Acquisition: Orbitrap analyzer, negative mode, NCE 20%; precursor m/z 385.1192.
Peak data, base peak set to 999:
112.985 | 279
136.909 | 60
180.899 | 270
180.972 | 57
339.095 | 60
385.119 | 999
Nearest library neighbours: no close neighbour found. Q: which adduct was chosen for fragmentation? [M-H]-. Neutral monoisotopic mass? 386.1267. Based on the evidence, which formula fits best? C23H18N2O4. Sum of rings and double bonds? 16.
